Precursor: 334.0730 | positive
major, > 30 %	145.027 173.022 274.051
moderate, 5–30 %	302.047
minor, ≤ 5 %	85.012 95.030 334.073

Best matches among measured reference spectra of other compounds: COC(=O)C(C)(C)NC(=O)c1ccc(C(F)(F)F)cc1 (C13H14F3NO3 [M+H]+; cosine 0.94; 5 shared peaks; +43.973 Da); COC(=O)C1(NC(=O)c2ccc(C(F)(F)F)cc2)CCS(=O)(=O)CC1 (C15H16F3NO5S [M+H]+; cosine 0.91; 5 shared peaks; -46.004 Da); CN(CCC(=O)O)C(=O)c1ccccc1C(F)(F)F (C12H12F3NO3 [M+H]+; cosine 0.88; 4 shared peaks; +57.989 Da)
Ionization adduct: [M+H]+
From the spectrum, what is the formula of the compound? C14H14F3NO3S
What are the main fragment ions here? 302.047 C13H11F3NO2S+, 274.051 C12H11F3NOS+, 145.027 C7H4F3+
Annotated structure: COC(=O)C1(NC(=O)c2ccc(C(F)(F)F)cc2)CCSC1
Instrument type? Bruker timsTOF Pro 2
Which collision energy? stepped 20/40/60 eV
CCS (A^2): 170.3
